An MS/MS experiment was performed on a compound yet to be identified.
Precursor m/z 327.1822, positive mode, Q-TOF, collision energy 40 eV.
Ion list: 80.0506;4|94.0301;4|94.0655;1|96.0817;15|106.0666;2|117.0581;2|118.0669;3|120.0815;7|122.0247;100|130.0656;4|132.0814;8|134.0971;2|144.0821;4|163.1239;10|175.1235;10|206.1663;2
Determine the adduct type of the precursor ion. [M+H]+
Exact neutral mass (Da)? 326.1743
Q: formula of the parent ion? C18H23N4O2+
Can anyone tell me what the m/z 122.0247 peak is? C6H4NO2+
Best-fit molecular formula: C18H22N4O2
What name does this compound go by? 6-hydroxy-N-methyl-N-{[(2R,3S)-1-methyl-2-(pyridin-3-yl)pyrrolidin-3-yl]methyl}pyridine-3-carboxamide
Tentative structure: CN(CC1CCN(C)C1c1cccnc1)C(=O)c1ccc(O)nc1
